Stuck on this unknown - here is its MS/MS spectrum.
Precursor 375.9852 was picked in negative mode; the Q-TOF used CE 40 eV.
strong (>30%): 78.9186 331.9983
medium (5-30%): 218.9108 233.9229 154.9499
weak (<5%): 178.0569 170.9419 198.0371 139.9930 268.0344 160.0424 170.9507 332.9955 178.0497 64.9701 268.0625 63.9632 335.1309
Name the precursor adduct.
[M-H]-
So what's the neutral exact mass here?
376.9933
Molecular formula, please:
C13H16BrNO5S
Assigned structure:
O=C(O)c1ccc(S(=O)(=O)NCC2CCCOC2)c(Br)c1
